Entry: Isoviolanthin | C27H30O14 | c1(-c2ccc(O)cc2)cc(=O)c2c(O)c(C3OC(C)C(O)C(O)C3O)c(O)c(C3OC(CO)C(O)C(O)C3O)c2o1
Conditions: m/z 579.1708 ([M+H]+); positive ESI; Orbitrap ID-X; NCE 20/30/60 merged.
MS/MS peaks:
**large (> 30 %)** 69.0331 [C4H5O+] 294.0525 [C17H10O5+] 295.0600 [C17H11O5+] 307.0602 [C18H11O5+] 325.0707 [C18H13O6+] 337.0708 [C19H13O6+] 379.0817 [C21H15O7+] 405.0975 [C23H17O7+] 423.1087 [C23H19O8+] 441.1197 [C23H21O9+] 525.1408 [C27H25O11+] 543.1526
